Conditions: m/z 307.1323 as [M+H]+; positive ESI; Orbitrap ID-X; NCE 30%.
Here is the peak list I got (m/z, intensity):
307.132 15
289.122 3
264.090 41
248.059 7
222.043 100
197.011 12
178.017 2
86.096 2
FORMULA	C15H19ClN4O
FRAGMENTS	264.090 C13H15ClN3O+, 248.059 C12H11ClN3O+, 222.043 C10H9ClN3O+
GROUPS	amide, tertiary amine, pyridine, piperazine, imidazole, aryl chloride
NAME	1-{6-CHLOROIMIDAZO[1,2-A]PYRIDINE-2-CARBONYL}-4-PROPYLPIPERAZINE
SMILES	CCCN1CCN(C(=O)c2cn3cc(Cl)ccc3n2)CC1
